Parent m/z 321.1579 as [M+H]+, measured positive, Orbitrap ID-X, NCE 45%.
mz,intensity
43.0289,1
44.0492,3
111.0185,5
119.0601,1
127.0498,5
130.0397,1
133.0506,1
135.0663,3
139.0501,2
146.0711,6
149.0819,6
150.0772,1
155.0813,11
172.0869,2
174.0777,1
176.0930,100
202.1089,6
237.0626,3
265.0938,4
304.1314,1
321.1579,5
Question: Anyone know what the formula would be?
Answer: C16H16N8
Question: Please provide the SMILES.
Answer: Cn1cnc2c(N3CCN(c4cnccc4C#N)CC3)ncnc21
Question: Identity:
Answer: 3-[4-(9-methyl-9H-purin-6-yl)piperazin-1-yl]pyridine-4-carbonitrile
